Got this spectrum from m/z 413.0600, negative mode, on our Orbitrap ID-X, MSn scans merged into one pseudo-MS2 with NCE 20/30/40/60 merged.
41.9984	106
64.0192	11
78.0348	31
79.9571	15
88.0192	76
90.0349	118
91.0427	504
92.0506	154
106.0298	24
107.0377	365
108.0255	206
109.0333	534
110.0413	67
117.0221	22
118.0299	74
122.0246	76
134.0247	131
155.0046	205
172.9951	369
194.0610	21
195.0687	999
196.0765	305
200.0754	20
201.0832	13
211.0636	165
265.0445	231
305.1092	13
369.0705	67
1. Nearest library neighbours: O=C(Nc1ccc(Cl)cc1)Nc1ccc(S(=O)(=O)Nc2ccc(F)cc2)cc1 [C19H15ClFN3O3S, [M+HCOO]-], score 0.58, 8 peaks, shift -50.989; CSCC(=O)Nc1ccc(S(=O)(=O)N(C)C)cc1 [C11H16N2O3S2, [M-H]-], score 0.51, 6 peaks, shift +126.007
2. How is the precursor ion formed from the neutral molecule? [M-H]-
3. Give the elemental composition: C20H15FN2O5S
4. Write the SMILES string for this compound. O=C(O)c1ccccc1C(=O)Nc1ccc(S(=O)(=O)Nc2ccc(F)cc2)cc1
